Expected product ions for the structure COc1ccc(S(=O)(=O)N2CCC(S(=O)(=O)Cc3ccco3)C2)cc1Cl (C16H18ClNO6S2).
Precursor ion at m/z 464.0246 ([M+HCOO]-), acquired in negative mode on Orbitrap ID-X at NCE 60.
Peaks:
Minor: m/z 154.006,63.962
Intermediate: m/z 219.983,217.968,204.972,160.035,159.032,147.027
Dominant: m/z 274.030,146.024,44.998
